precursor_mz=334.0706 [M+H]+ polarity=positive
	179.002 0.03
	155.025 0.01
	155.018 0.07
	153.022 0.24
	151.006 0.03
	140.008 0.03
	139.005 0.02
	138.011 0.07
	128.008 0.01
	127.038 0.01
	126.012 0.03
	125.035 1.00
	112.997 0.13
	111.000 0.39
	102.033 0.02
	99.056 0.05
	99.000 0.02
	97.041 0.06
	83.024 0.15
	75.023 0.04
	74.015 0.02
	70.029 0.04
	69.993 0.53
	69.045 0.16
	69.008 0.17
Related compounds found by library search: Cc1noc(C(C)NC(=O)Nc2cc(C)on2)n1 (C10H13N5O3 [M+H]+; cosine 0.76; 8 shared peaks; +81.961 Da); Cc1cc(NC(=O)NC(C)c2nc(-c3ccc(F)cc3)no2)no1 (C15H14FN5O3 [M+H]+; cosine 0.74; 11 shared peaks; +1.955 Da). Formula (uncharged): C14H12ClN5O3. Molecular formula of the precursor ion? C14H13ClN5O3+. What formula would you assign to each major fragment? 153.022 C7H6ClN2+; 125.035 C5H5N2O2+; 111.000 C6H4Cl+; 69.045 C3H5N2+; 69.008 C2HN2O+. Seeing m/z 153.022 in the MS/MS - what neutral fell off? C7H7N3O3. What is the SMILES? Cc1cc(NC(=O)NCc2nc(-c3ccc(Cl)cc3)no2)no1. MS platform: Bruker timsTOF Pro 2. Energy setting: 60 eV. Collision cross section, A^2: 177.8.
